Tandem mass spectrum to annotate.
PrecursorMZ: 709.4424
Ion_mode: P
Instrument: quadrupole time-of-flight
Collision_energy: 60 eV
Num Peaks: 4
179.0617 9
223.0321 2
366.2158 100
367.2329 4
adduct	[2M+Na]+
neutral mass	343.2260
precursor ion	C40H58N6NaO4+
fragments	366.2158 C20H29N3NaO2+
formula	C20H29N3O2
rdbe	8
smiles	CC1CCC(N(C)C(=O)CN2CCCc3c(C(N)=O)cccc32)CC1
